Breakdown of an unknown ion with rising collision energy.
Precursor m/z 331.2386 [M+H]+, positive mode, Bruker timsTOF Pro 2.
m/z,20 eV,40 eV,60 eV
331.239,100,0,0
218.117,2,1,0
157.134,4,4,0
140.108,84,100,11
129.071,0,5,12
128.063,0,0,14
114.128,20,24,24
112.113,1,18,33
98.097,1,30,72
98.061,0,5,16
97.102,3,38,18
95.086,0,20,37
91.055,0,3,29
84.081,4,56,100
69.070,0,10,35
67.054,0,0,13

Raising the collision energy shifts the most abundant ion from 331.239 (C20H31N2O2+) to 84.081 (C5H10N+).
1. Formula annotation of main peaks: 140.108 C8H14NO+; 129.071 C10H9+; 128.063 C10H8+; 114.128 C7H16N+; 112.113 C7H14N+; 98.097 C6H12N+; 98.061 C5H8NO+; 97.102 C7H13+
2. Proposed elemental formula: C20H30N2O2
3. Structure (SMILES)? CC1CCCN(C(=O)NCC2(c3ccccc3)CCOCC2)CC1
4. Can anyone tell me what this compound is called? 4-methyl-N-[(4-phenyloxan-4-yl)methyl]azepane-1-carboxamide
